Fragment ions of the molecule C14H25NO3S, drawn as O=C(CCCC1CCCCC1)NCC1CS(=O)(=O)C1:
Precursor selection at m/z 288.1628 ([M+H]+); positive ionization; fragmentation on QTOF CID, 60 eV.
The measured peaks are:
(77.039, 100) (C6H5+)
(79.054, 75) (C6H7+)
(93.070, 72) (C7H9+)
(91.054, 71) (C7H7+)
(81.070, 53) (C6H9+)
(67.054, 35) (C5H7+)
(107.086, 21) (C8H11+)
(119.016, 18) (C4H7O2S+)
(105.070, 12) (C8H9+)
(65.039, 8) (C5H5+)
(194.153, 7) (C12H20NO+)
(69.070, 6) (C5H9+)
